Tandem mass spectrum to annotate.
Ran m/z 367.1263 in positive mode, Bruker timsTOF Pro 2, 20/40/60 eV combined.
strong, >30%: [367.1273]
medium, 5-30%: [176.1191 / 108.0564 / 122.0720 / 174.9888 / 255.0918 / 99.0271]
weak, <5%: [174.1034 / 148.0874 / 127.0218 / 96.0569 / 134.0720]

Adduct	[M+H]+
Neutral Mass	366.1184
Precursor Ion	C16H23N4O2S2+
Fragments	255.0918 C10H15N4O2S+, 176.1191 C10H14N3+, 174.9888 C6H7O2S2+, 122.0720 C6H8N3+, 108.0564 C5H6N3+
Formula	C16H22N4O2S2
Rdbe	8
Groups	aniline nitrogen; sulfonamide; piperidine; thiophene; pyrimidine
Name	5-ethyl-N-{[1-(pyrimidin-2-yl)piperidin-4-yl]methyl}thiophene-2-sulfonamide
Smiles	CCc1ccc(S(=O)(=O)NCC2CCN(c3ncccn3)CC2)s1
